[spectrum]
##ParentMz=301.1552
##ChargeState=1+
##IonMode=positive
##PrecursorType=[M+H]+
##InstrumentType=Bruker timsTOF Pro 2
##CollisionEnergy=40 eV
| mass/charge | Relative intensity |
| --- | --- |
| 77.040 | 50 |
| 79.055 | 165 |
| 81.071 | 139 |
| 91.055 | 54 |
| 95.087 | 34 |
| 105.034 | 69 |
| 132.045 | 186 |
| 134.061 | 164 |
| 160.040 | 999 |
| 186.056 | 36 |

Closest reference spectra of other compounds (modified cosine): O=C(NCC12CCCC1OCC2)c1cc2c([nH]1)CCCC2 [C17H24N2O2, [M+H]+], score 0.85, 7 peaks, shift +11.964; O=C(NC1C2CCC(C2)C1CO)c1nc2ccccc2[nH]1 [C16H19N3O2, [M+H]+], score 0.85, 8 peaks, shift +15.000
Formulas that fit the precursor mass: C10H26ClN4O2P (-0.9 ppm), C17H20N2O3 (+1.8 ppm), C14H27ClF2S (-3.6 ppm), C11H21N6O2P (+5.2 ppm); 33 CHNOPSFCl formulas within 10 ppm
Neutral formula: C17H20N2O3
Which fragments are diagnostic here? 77.040 = phenyl
Molecular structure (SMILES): c1(O)ccc2[nH]c(C(=O)NC3CCOC4(CCC4)C3)cc2c1
